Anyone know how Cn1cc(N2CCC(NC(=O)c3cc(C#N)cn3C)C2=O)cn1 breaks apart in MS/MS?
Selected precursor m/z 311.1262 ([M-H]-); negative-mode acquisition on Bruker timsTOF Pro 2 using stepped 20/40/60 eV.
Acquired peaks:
[78.0348,2] [C5H4N-], [91.0305,15] [C5H3N2-], [103.0303,24] [C6H3N2-], [104.0379,3] [C6H4N2-], [105.0459,55] [C6H5N2-], [149.0832,18] [C7H9N4-], [205.0732,76] [C9H9N4O2-], [311.1261,100] [C15H15N6O2-]
